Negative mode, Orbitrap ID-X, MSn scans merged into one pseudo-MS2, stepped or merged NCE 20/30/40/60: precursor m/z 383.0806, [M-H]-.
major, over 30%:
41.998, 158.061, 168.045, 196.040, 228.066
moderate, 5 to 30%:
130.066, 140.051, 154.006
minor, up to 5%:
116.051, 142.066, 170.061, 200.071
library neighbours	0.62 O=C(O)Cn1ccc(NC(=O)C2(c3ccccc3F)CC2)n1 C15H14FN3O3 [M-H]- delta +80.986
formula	C20H17ClN2O4
name	Rebamipide methyl ester
smiles	COC(=O)C(Cc1cc(=O)[nH]c2ccccc12)NC(=O)c1ccc(Cl)cc1
